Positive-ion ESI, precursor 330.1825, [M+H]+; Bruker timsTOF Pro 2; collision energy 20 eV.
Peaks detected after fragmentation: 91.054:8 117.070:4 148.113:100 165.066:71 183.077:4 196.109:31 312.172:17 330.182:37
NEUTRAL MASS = 329.1739
NEUTRAL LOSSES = H2O (water) to 312.172
DIAGNOSTIC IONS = 91.054 = benzyl/tropylium
FORMULA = C18H23N3O3
RDBE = 9
GROUPS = amide; alcohol; benzene ring; pyrazole
SMILES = Cc1c(C(=O)N(C)C(CO)Cc2ccccc2)nn2c1OCCC2
